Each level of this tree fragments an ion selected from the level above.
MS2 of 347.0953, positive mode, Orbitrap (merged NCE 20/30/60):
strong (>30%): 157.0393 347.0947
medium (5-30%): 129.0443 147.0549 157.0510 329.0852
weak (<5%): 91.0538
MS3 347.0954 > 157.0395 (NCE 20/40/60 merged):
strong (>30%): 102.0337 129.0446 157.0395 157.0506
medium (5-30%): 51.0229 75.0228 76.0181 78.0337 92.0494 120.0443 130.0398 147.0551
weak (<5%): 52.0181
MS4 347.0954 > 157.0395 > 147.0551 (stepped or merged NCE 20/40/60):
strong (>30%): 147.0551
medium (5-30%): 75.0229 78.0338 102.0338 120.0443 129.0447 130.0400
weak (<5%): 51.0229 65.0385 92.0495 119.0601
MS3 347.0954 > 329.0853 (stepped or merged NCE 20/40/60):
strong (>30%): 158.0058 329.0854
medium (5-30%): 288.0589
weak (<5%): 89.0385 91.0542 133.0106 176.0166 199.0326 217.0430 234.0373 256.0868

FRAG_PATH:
C19H15N4OS+ -(C10H10N2S)-> C9H5N2O+
C19H15N4OS+ -(H2O)-> C19H13N4S+
1. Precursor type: [M+H]+
2. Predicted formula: C19H14N4OS
3. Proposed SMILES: Cc1nc(-c2ccccc2NC(=O)c2ccc3nccnc3c2)cs1
